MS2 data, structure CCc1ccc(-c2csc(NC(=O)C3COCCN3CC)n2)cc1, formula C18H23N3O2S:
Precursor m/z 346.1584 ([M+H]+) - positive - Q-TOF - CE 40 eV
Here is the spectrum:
strong (>30%): 114.0919 [C6H12NO+]
medium (5-30%): 84.0815 [C5H10N+] 205.0795 [C11H13N2S+]
weak (<5%): 86.0972 [C5H12N+]
